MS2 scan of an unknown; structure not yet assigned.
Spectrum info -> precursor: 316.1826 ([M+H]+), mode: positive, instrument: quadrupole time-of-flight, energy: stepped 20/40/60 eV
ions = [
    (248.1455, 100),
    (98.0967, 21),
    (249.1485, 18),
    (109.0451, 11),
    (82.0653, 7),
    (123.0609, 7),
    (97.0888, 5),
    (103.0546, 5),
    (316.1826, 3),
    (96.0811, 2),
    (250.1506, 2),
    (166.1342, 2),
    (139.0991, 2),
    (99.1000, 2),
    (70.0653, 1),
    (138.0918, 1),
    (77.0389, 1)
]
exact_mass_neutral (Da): 315.1747. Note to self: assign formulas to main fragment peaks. 248.1455 C15H19FNO+, 123.0609 C8H8F+, 109.0451 C7H6F+, 103.0546 C8H7+, 98.0967 C6H12N+, 97.0888 C6H11N+, 82.0653 C5H8N+. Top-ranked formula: C18H22FN3O. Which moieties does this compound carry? amide; benzene ring; piperidine; pyrazole; aryl fluoride. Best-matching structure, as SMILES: O=C(CCc1ccccc1F)N1CCCCC1Cn1cccn1. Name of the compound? 3-(2-fluorophenyl)-1-{2-[(1H-pyrazol-1-yl)methyl]piperidin-1-yl}propan-1-one.
